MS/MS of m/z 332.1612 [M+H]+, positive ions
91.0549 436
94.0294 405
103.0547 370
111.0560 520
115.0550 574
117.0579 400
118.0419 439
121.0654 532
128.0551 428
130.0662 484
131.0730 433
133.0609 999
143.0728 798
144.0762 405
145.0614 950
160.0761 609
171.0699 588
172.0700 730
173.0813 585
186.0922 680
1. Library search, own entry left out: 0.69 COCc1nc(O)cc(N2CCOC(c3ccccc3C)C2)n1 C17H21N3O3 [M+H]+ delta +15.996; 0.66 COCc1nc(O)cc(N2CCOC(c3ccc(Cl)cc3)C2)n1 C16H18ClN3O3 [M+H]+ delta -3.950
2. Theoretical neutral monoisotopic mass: 331.1532
3. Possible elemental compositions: C10H21N9O2S (+0.1 ppm), C11H27Cl2N5O2 (-0.8 ppm), C17H21N3O4 (+2.2 ppm), C12H21F4N3O3 (+6.1 ppm), C14H22F5NO2 (-9.5 ppm); 44 CHNOPSFCl formulas within 10 ppm
4. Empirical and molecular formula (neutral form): C17H21N3O4
5. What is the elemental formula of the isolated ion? C17H22N3O4+
6. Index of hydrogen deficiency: 9
7. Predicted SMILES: COCc1nc(O)cc(N2CCOC(c3cccc(OC)c3)C2)n1
8. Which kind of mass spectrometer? Bruker timsTOF Pro 2
9. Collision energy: 60 eV
10. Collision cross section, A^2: 184.7
